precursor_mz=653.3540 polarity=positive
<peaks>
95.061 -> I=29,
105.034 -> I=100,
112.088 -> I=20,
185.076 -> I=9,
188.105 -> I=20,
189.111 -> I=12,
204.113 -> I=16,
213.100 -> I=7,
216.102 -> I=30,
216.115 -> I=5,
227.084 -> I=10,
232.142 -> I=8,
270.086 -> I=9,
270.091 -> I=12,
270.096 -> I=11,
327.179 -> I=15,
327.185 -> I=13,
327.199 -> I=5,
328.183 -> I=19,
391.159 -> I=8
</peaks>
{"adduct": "[2M+H]+", "formula": "C18H22N4O2", "fragments": "216.102 C13H14NO2+; 213.100 C13H13N2O+; 204.113 C11H14N3O+; 188.105 C12H14NO+; 112.088 C5H10N3+; 105.034 C7H5O+; 95.061 C5H7N2+", "diagnostic_ions": "105.034 = benzoyl", "rdbe": "10", "smiles": "Cn1nccc1CNC(=O)C1CCN(C(=O)c2ccccc2)CC1", "instrument": "Bruker timsTOF Pro 2", "collision_energy": "60 eV", "ccs": "248.3"}
